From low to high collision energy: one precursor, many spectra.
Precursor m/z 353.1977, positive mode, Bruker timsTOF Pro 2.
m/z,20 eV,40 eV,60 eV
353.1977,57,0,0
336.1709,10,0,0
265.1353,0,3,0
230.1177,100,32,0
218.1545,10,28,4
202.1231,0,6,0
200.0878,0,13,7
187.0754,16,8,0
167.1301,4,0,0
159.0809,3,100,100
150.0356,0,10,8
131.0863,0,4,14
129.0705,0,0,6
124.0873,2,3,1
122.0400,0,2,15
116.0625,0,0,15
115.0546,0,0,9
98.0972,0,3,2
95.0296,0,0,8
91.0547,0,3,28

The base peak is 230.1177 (C14H16NO2+) when the collision energy is low and 159.0809 (C11H11O+) when it is high.
1. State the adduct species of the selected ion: [M+H]+
2. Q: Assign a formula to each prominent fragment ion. 230.1177 C14H16NO2+; 187.0754 C12H11O2+; 159.0809 C11H11O+; 131.0863 C10H11+; 116.0625 C9H8+
3. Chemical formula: C20H24N4O2
4. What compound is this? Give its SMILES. Cc1ccc2c(CC(=O)N3CCNCC3c3cnn(C)c3)coc2c1C
5. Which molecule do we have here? 2-(6,7-dimethyl-1-benzofuran-3-yl)-1-[2-(1-methyl-1H-pyrazol-4-yl)piperazin-1-yl]ethan-1-one
